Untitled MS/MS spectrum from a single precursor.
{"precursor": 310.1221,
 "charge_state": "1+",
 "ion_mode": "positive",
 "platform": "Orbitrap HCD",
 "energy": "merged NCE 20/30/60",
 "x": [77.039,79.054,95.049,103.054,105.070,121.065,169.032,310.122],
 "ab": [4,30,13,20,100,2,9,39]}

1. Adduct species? [M+H]+
2. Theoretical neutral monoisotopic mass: 309.1147
3. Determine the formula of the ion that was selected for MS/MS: C14H20N3O3S+
4. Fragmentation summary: 105.070 C8H9+, 103.054 C8H7+, 79.054 C6H7+
5. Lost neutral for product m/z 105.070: C6H11N3O3S
6. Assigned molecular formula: C14H19N3O3S
7. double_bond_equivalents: 7
8. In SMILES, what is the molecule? CCc1ccccc1S(=O)(=O)Nc1nnc(C(C)(C)C)o1
